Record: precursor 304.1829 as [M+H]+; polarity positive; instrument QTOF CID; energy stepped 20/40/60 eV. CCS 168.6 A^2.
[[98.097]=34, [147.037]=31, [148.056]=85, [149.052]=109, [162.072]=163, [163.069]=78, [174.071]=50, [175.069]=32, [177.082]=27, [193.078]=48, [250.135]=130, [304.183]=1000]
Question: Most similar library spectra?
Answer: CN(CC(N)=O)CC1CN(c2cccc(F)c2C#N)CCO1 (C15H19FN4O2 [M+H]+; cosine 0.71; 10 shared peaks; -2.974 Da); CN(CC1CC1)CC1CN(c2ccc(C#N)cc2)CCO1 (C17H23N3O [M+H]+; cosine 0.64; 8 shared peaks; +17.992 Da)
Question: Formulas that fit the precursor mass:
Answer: C19H26ClN (+0.8 ppm), C17H22FN3O (+3.1 ppm), C9H21N9O3 (-3.7 ppm), C20H21N3 (+6.8 ppm), C14H26FN3OS (-8.0 ppm); 16 CHNOPSFCl formulas within 10 ppm
Question: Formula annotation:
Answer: C17H22FN3O
Question: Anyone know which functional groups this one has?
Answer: tertiary amine, aniline nitrogen, nitrile, benzene ring, morpholine, aryl fluoride
Question: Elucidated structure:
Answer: N(C)(CC1CC1)CC1CN(c2cccc(F)c2C#N)CCO1
